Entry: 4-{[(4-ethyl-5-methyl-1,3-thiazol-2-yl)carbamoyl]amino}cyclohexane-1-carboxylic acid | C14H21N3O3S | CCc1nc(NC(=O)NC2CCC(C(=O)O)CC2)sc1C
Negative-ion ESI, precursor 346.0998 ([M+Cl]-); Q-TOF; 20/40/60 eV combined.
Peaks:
- Faint: 125.060
- Moderate: 124.077, 141.049
- Intense: 142.088, 168.067, 310.123
